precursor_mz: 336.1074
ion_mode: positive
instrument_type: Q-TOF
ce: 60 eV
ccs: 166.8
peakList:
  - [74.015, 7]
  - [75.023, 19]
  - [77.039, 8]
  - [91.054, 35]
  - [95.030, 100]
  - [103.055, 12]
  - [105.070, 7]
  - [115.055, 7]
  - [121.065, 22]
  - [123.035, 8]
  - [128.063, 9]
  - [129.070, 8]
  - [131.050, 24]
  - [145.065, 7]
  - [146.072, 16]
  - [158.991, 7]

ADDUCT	[M+H]+
NEUTRAL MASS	335.0991
DIAGNOSTIC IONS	91.054 = benzyl/tropylium, 77.039 = phenyl
FORMULA	C17H18FNO3S
GROUPS	methoxy; sulfonamide; benzene ring; pyrrolidine; aryl fluoride
SMILES	c1(S(=O)(=O)N2CCC(c3ccccc3OC)C2)ccccc1F
NAME	1-(2-fluorobenzenesulfonyl)-3-(2-methoxyphenyl)pyrrolidine
